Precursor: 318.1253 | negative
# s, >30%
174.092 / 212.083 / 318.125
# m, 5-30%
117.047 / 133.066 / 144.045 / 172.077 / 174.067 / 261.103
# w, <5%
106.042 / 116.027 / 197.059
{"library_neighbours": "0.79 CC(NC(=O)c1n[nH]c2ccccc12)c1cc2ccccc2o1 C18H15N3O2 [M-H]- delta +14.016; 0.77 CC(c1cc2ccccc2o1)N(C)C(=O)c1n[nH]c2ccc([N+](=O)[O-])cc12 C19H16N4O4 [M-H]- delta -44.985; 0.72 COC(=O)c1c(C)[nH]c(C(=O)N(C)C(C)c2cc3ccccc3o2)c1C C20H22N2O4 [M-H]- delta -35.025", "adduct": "[M-H]-", "neutral_mass": "319.1321", "candidate_formulas": "C11H19ClFN7O (+0.7 ppm), C19H17N3O2 (+1.6 ppm), C17H22NO3P (-3.6 ppm), C12H14FN9O (+6.4 ppm), C10H24F2N3O2PS (+9.7 ppm); 44 CHNOPSFCl formulas within 10 ppm", "formula": "C19H17N3O2", "fragments": "174.092 C11H12NO-, 174.067 C9H8N3O-, 172.077 C11H10NO-, 133.066 C9H9O-, 117.047 C7H5N2-", "rdbe": "13", "smiles": "CC(c1cc2ccccc2o1)N(C)C(=O)c1n[nH]c2ccccc12", "instrument": "Bruker timsTOF Pro 2", "collision_energy": "20/40/60 eV combined", "ccs": "183.1"}
